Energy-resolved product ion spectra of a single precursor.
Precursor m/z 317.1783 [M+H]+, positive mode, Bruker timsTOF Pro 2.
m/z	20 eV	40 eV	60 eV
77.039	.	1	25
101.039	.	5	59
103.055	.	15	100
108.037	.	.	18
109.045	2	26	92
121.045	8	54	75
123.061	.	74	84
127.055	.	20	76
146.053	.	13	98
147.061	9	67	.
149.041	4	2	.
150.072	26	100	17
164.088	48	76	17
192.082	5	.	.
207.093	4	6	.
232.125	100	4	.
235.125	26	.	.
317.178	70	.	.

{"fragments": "235.125 C13H16FN2O+; 232.125 C13H15FN3+; 164.088 C10H11FN+; 150.072 C9H9FN+; 123.061 C8H8F+; 121.045 C8H6F+; 109.045 C7H6F+; 108.037 C7H5F+", "formula": "C17H21FN4O", "smiles": "Cc1cnn(CCNC(C(=O)NC2CC2)c2ccc(F)cc2)c1", "name": "N-cyclopropyl-2-(4-fluorophenyl)-2-{[2-(4-methyl-1H-pyrazol-1-yl)ethyl]amino}acetamide"}
